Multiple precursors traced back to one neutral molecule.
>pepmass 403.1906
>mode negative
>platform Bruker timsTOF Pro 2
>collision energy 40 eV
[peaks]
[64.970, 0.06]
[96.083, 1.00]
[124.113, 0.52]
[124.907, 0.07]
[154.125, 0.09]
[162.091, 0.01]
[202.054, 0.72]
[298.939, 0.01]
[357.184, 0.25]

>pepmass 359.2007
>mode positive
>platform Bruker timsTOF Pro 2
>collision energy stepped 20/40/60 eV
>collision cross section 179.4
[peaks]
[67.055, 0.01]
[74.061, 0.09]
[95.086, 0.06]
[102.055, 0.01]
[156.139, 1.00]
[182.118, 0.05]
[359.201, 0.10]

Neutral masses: 358.1924 from 403.1906 as [M+HCOO]-; 358.1934 from 359.2007 as [M+H]+.
{"formula": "C17H30N2O4S", "fragments": "from the [M+H]+ precursor, 182.118 C10H16NO2+; 156.139 C9H18NO+; 95.086 C7H11+; 74.061 C3H8NO+", "smiles": "O=C(NCCC1CCS(=O)(=O)CC1)N1CCOCC(C2CCC2)C1"}
